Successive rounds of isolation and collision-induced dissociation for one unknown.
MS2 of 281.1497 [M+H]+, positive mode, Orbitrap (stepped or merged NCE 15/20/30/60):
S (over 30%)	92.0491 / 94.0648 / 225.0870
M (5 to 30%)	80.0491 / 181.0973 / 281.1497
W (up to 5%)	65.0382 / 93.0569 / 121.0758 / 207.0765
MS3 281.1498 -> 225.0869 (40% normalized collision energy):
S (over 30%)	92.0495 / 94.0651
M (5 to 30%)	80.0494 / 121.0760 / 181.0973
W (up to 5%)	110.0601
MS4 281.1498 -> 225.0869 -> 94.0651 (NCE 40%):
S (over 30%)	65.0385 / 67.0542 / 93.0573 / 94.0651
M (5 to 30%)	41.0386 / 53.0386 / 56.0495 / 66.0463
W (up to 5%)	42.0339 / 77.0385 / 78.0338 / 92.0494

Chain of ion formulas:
C14H21N2O4+ -(C4H8)-> C10H13N2O4+ -(C4H5NO4)-> C6H8N+
Formula	C14H20N2O4
Name	3-{[(tert-butoxy)carbonyl][(pyridin-3-yl)methyl]amino}propanoic acid
Smiles	CC(C)(C)OC(=O)N(CCC(=O)O)Cc1cccnc1
